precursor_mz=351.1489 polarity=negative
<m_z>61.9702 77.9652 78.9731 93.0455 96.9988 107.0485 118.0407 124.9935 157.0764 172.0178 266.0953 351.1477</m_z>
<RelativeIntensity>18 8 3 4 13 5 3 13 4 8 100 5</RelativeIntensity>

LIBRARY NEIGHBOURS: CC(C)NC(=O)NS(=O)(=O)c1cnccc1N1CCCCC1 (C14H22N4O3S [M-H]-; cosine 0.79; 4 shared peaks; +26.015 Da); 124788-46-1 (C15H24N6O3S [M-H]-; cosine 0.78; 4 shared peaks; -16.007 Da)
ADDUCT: [M-H]-
CANDIDATE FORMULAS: C14H26F2N4S2 (-1.5 ppm), C16H24N4O3S (-2.1 ppm), C16H27ClF2N2S (+2.9 ppm), C24H20N2O (-3.9 ppm); 26 CHNOPSFCl formulas within 5 ppm
FORMULA: C16H24N4O3S
FRAGMENTS: 266.0953 C12H16N3O2S-, 96.9988 C4H3NS-, 61.9702 NOS-
CLASS: Prenol lipids / Monoterpenoids
SMILES: CC(C)NC(=O)NS(=O)(=O)c1cnccc1NC1CC2CCC1C2
INSTRUMENT: Orbitrap ID-X, MSn scans merged into one pseudo-MS2
COLLISION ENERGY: merged NCE 15/20/40/60
